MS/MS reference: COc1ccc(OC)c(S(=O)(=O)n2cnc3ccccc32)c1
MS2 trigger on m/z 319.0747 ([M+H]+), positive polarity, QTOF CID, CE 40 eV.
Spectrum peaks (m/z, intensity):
**STRONG (> 30 %)** 77.039 [C6H5+] 92.026 [C6H4O+] 107.050 [C7H7O+] 109.065 [C7H9O+]
**MEDIUM (5–30 %)** 79.055 [C6H7+] 81.070 [C6H9+] 94.042 [C6H6O+] 105.034 [C7H5O+] 125.060 [C7H9O2+]
**WEAK (≤ 5 %)** 110.037 122.037 [C7H6O2+] 135.044 [C8H7O2+] 135.056 137.060 [C8H9O2+] 153.055
CCS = 166.5
